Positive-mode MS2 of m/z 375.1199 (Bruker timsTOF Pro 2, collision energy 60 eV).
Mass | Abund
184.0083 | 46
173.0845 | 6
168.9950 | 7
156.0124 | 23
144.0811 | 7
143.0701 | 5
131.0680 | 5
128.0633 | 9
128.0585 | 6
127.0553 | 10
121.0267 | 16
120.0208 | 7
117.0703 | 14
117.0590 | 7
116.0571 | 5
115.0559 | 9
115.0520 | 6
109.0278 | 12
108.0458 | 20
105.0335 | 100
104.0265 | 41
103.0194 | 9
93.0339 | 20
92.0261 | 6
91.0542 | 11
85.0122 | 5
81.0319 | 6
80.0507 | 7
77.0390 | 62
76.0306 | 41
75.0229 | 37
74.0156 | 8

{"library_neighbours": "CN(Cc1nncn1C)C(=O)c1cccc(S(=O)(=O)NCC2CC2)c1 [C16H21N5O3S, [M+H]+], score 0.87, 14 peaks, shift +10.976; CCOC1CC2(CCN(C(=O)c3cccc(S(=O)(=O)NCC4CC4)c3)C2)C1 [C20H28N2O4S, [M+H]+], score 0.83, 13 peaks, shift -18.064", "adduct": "[M+H]+", "candidate_formulas": "C17H23ClO7 (-1.6 ppm), C16H20F2N2O4S (+3.8 ppm), C13H24FO9P (-4.2 ppm), C8H19ClF4N6O4 (+9.0 ppm), C16H17F3N2O5 (+9.8 ppm); 137 CHNOPSFCl formulas within 10 ppm", "formula": "C16H20F2N2O4S", "groups": "amide; sulfonamide; benzene ring; pyrrolidine", "smiles": "O=C(c1cccc(S(=O)(=O)NCC2CC2)c1)N1CCC(OC(F)F)C1"}
